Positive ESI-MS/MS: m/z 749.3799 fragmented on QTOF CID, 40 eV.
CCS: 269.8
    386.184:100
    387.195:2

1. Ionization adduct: [2M+Na]+
2. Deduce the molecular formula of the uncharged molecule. C22H25N3O2
3. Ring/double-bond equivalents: 12
